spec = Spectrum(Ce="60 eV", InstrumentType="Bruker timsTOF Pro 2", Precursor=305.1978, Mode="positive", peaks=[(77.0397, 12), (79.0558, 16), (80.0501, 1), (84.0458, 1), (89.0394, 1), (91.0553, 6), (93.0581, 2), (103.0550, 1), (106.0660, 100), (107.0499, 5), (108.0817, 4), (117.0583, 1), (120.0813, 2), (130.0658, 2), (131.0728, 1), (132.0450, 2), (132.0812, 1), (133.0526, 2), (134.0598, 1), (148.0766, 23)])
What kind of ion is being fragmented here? [M+H]+. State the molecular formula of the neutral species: C16H24N4O2. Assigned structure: O=C(CC(C)N)Nc1cccc(CN2CCCC2C(N)=O)c1.
